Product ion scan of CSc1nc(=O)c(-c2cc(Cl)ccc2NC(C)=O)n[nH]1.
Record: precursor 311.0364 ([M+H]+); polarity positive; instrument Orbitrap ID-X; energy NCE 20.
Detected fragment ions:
269.0258|100 (C10H10ClN4OS+)
251.0152|23 (C10H8ClN4S+)
209.9650|6
79.0211|3
191.9544|2
